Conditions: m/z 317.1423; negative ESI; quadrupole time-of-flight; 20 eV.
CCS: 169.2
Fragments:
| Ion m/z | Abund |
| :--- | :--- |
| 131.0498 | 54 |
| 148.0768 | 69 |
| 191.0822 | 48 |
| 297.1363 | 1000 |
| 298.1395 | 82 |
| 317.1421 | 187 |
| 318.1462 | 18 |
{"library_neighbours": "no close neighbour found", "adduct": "[M-H]-", "formula": "C16H19FN4O2", "precursor_ion": "C16H18FN4O2-", "fragments": "297.1363 C16H17N4O2-, 191.0822 C10H11N2O2-, 148.0768 C9H10NO-, 131.0498 C9H7O-", "groups": "phenol, urea, benzene ring, pyrazole", "smiles": "O=C(NCc1cnn(CCF)c1)NC1CCc2c(O)cccc21"}
